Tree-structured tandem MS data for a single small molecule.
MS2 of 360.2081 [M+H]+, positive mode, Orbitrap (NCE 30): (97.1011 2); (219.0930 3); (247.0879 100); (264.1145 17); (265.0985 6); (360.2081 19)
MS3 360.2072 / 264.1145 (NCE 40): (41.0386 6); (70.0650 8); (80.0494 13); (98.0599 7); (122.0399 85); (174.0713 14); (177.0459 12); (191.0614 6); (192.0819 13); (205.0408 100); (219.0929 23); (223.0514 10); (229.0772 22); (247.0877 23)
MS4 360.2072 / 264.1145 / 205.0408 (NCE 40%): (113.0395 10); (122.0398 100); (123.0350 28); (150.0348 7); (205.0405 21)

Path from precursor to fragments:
C20H27FN3O2+, minus C7H12 gives C13H15FN3O2+, minus C3H9N gives C10H6FN2O2+
{"formula": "C20H26FN3O2", "name": "1-(4-fluorophenyl)-N-(2-methylcyclohexyl)-4-propoxy-1H-pyrazole-3-carboxamide", "smiles": "CCCOc1cn(-c2ccc(F)cc2)nc1C(=O)NC1CCCCC1C"}
